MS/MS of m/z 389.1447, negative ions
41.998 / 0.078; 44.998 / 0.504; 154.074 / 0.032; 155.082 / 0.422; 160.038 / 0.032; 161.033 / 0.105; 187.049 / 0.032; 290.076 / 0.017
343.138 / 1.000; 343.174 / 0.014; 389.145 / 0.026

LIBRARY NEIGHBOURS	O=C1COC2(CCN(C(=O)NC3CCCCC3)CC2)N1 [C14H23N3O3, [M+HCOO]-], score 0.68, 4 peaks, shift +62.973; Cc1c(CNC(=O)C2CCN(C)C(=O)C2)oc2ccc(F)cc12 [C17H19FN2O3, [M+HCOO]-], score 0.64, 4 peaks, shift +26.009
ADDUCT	[M+HCOO]-
FORMULA	C15H19F3N4O2
DIAGNOSTIC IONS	41.998 = cyanate
SMILES	C(NC(=O)N1CCN(c2ccnc(C(F)(F)F)c2)C(=O)C1)C(C)C
INSTRUMENT	Orbitrap ID-X, MSn scans merged into one pseudo-MS2
COLLISION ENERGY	merged NCE 15/20/40/60
